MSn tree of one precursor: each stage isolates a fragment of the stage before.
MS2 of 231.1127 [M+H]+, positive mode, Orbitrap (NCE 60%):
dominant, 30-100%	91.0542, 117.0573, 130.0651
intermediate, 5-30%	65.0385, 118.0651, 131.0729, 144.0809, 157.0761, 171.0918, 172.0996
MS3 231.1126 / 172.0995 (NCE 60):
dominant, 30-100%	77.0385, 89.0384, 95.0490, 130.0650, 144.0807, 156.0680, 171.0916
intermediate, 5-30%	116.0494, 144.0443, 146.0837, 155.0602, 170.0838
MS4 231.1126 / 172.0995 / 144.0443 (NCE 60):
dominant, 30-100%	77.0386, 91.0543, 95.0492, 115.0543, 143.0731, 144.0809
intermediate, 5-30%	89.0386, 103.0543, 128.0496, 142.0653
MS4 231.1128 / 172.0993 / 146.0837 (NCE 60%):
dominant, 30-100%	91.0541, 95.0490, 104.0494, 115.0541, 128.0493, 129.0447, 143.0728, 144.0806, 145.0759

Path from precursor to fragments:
C13H15N2O2+, minus C2H3O2 gives C11H12N2+, minus C2H2 gives C9H10N2+
Question: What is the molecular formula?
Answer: C13H14N2O2
Question: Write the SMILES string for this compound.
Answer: c1cccc(-n2ncc(C(=O)O)c2CC)c1C
